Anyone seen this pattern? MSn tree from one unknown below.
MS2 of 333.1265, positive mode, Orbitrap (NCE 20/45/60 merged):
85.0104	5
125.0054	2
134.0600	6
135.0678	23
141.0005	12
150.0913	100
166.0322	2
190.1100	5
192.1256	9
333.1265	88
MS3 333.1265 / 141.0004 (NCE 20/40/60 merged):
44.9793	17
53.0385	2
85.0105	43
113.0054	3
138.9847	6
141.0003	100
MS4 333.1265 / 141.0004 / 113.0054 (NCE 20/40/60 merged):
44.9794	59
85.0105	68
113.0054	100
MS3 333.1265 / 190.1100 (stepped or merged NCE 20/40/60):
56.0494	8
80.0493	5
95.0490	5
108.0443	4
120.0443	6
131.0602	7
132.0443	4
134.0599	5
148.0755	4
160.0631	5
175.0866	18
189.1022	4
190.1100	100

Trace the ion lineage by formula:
C17H21N2O3S+, minus C11H16N2O gives C6H5O2S+, minus CO gives C5H5OS+
C17H21N2O3S+, minus C6H7O2S gives C11H14N2O+
What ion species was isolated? [M+H]+. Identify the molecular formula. C17H20N2O3S. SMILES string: COc1ccccc1N1CCN(Cc2ccsc2C(=O)O)CC1.
